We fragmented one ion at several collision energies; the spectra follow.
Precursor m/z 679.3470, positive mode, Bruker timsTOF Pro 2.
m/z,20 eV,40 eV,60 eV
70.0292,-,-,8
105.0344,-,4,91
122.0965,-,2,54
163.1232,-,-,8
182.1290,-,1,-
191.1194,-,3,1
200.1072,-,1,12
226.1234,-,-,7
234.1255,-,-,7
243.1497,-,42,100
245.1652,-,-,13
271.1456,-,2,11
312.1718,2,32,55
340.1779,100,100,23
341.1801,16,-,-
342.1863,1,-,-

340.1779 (C18H22N5O2+) dominates at low energy and 243.1497 (C15H19N2O+) at high energy.
Ionized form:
[2M+H]+
Can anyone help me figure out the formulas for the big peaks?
340.1779 C18H22N5O2+; 271.1456 C16H19N2O2+; 245.1652 C15H21N2O+; 243.1497 C15H19N2O+; 200.1072 C13H14NO+; 122.0965 C8H12N+; 105.0344 C7H5O+
What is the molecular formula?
C18H21N5O2
Which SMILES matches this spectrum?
O=C(c1ccccc1)N1CCC2(CCN(C(=O)c3c[nH]nn3)CC2)C1
